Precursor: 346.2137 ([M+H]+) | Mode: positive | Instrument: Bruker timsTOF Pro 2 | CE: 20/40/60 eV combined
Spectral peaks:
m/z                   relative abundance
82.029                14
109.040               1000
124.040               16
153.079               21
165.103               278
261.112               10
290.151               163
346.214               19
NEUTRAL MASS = 345.2052
PRECURSOR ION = C19H28N3O3+
FRAGMENTS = 290.151 C15H20N3O3+, 165.103 C9H13N2O+, 109.040 C5H5N2O+
NEUTRAL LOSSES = C4H8 (butene) to 290.151
FORMULA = C19H27N3O3
RDBE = 8
GROUPS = amide; benzene ring; pyrazole
SMILES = CCOc1ccc(OCC)c(NC(=O)c2cnn(C(C)(C)C)c2C)c1
NAME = 1-tert-butyl-N-(2,5-diethoxyphenyl)-5-methyl-1H-pyrazole-4-carboxamide
